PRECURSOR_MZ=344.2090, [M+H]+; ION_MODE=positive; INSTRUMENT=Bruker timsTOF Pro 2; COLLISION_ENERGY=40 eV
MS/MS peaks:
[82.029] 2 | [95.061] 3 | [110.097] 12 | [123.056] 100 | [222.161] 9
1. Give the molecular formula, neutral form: C18H25N5O2
2. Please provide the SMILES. Cc1nc(C(=O)N2CC3CCCC3(c3nc(C(C)C)no3)C2)c(C)[nH]1
